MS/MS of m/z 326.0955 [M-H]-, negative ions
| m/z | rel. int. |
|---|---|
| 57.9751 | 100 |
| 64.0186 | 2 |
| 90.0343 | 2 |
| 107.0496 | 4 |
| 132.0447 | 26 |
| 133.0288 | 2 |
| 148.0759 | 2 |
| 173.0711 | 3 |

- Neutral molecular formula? C17H17N3O2S
- Assigned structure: CC1=C(C(=O)Nc2ccccc2)C(c2ccc(C)o2)NC(=S)N1
- Identity: 6-methyl-4-(5-methyl-2-furyl)-N-phenyl-2-thioxo-1,2,3,4-tetrahydro-5-pyrimidinecarboxamide
- Instrument: Orbitrap ID-X
- Which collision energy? 60% (normalized)
